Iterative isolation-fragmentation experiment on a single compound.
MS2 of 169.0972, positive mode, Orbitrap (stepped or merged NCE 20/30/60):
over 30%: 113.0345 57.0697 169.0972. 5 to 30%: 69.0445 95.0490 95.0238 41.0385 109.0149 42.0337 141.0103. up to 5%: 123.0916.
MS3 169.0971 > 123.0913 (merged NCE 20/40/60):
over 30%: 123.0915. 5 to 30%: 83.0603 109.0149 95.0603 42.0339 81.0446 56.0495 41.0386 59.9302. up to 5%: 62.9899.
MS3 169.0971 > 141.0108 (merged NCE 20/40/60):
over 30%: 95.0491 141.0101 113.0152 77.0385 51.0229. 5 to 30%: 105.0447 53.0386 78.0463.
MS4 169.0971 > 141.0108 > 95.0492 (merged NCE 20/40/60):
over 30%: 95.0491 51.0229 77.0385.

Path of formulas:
C8H13N2O2+ -(CH2O2)-> C7H11N2+
Q: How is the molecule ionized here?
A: [M+H]+
Q: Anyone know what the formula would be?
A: C8H12N2O2
Q: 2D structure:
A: CC(C)Cn1cc(C(=O)O)cn1
